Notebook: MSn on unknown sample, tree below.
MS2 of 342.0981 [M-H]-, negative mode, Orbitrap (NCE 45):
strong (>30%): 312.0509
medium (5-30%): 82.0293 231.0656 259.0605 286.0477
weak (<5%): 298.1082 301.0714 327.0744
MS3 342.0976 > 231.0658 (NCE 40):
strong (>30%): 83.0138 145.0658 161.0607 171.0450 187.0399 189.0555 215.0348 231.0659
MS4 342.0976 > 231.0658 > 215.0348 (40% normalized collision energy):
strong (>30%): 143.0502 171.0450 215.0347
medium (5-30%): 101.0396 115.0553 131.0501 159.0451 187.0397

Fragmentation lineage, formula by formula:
C18H16NO6- -(C5H5NO2)-> C13H11O4- -(CH4)-> C12H7O4-
What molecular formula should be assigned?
C18H17NO6
What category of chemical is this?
Benzene and substituted derivatives
Can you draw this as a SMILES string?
CC(=O)c1c(O)c(C)c(O)c2c1OC1=CC(=O)C(=C(C)N)C(=O)C12C
Common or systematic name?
Usenamine A
Known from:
Dolichousnea longissima
